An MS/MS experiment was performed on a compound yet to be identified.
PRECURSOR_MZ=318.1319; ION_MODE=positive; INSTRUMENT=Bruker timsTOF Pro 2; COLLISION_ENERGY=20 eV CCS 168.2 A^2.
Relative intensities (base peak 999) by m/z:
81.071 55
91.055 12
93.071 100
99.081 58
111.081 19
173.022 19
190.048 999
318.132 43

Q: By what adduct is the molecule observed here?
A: [M+H]+
Q: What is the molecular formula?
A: C15H18F3NO3
Q: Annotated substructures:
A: amide; alcohol; benzene ring; aryl fluoride
Q: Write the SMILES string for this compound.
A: O=C(NC1(CCO)CCOCC1)c1ccc(F)c(C(F)F)c1
